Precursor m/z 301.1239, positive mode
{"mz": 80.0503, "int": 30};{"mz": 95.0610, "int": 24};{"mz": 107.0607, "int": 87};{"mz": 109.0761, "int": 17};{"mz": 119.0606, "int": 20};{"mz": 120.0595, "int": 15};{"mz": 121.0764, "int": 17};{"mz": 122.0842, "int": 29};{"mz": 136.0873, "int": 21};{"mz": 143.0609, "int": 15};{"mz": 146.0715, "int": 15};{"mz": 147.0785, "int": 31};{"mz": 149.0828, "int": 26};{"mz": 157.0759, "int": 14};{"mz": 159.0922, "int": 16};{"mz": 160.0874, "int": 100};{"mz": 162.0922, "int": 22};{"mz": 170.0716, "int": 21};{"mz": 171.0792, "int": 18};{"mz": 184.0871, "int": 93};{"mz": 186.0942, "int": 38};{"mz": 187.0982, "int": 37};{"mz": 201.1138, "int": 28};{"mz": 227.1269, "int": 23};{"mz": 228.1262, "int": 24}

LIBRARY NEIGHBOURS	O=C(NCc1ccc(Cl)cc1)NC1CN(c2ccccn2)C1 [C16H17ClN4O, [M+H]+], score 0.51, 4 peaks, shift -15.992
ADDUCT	[M+H]+
FORMULA	C14H16N6S
PRECURSOR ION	C14H17N6S+
RDBE	10
SMILES	Cc1cc(C)n2nc(Sc3nc(C)nc(C)c3C)nc2n1
INSTRUMENT	Bruker timsTOF Pro 2
COLLISION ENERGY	60 eV
CCS	174.6
